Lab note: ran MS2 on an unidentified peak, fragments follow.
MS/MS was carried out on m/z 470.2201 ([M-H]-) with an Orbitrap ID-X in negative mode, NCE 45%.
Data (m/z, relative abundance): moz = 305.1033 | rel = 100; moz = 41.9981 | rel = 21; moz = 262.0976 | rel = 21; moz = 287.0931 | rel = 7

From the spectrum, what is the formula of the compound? C27H29N5O3. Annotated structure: C=CC(=O)N1CCC(C2CCNc3c(C(N)=O)c(-c4ccc(Oc5ccccc5)cc4)nn32)CC1. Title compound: Zanubrutinib.
